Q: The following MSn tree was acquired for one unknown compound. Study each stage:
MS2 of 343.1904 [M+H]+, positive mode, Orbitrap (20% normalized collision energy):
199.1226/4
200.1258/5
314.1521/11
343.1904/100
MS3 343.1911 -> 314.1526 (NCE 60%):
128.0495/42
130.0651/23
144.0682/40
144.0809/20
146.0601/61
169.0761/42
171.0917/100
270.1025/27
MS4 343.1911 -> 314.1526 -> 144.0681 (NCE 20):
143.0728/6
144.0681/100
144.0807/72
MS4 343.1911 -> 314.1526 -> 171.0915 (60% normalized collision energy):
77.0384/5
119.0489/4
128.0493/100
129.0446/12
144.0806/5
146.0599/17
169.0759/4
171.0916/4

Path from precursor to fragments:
C22H23N4+ -(C2H5)-> C20H18N4+ -(C11H10N2)-> C9H8N2+
C22H23N4+ -(C2H5)-> C20H18N4+ -(C9H7N2)-> C11H11N2+
Q: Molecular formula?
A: C22H22N4
Q: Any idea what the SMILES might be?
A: CCn1c(=NN=c2ccc3ccccc3n2CC)ccc2ccccc21
